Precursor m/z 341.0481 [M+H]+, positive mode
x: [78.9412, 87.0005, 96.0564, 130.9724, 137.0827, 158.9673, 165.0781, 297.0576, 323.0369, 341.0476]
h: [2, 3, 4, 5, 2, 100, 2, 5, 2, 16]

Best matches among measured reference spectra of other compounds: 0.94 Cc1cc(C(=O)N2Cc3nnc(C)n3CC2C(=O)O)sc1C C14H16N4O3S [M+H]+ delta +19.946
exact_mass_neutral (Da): 340.0397
MolecularFormula: C13H13ClN4O3S
Deduce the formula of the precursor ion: C13H14ClN4O3S+
Assigned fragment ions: 297.0576 C12H14ClN4OS+, 158.9673 C6H4ClOS+, 130.9724 C5H4ClS+, 96.0564 C4H6N3+
Structure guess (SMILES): Cc1csc(C(=O)N2Cc3nnc(C)n3CC2C(=O)O)c1Cl
Instrument: Bruker timsTOF Pro 2
Collision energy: stepped 20/40/60 eV
CCS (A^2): 174.5
